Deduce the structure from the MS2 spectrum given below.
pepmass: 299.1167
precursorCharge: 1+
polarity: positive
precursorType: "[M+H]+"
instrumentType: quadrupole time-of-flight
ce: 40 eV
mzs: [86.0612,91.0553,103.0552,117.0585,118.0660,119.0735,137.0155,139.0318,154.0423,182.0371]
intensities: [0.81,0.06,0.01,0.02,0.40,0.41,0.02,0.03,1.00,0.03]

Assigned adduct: [M+H]+. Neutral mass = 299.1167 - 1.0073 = 298.1094 Da.
36 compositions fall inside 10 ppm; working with C14H19ClN2O3 (+3.4 ppm; RDBE 6).
Given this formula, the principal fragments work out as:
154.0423 C8H9ClN+, loss of C6H11NO3
119.0735 C8H9N+, loss of C6H11ClNO3
118.0660 C8H8N+, loss of C6H12ClNO3
91.0553 C7H7+, loss of C7H13ClN2O3; benzyl/tropylium
86.0612 C4H8NO+, loss of C10H12ClNO2
Fragment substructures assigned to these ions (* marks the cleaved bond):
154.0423 *NCC(*)c1ccccc1Cl
86.0612 *C1COCCN1
The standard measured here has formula C14H19ClN2O3 and structure COC(CNC(=O)C1COCCN1)c1ccccc1Cl.
